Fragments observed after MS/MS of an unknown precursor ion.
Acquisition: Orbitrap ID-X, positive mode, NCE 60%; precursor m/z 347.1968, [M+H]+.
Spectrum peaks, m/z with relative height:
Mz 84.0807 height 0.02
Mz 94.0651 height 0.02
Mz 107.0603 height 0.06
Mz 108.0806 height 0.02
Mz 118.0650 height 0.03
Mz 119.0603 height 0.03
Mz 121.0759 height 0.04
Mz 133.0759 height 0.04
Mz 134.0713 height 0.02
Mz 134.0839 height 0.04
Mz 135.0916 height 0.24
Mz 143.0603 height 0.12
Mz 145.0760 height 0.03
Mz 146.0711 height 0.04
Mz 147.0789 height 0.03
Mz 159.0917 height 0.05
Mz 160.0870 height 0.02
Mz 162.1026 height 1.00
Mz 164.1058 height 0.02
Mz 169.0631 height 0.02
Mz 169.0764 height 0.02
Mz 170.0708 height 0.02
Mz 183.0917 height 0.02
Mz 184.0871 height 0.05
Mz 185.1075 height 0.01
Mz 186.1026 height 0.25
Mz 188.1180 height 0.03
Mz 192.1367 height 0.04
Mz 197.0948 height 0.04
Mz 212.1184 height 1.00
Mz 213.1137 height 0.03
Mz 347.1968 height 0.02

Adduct [M+H]+ -> M = 347.1968 - 1.0073 = 346.1895 Da
Candidates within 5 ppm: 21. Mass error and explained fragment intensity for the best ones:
C12H26N8O2S -1.2 ppm, 49%
C20H22N6 -3.1 ppm, 100%
C13H27N6O3P +3.7 ppm, 50%
C14H26F4N2O3 +4.5 ppm, 42%
The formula C20H22N6 best accounts for the observed fragments, at -3.1 ppm and RDBE 13.
Explaining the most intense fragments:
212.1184 C13H14N3+, loss of C7H9N3
186.1026 C11H12N3+, loss of C9H11N3
184.0871 C11H10N3+, loss of C9H13N3
162.1026 C9H12N3+, loss of C11H11N3
159.0917 C10H11N2+, loss of C10H12N4
143.0603 C9H7N2+, loss of C11H16N4
107.0603 C6H7N2+, loss of C14H16N4
Each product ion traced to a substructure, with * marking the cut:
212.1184 *CCN(CC*)c1nc2ccccc2nc1C
143.0603 *c1nc2ccccc2nc1C
Taken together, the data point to Cc1nc2ccccc2nc1N1CCN(c2ncnc3c2CCC3)CC1 (C20H22N6).
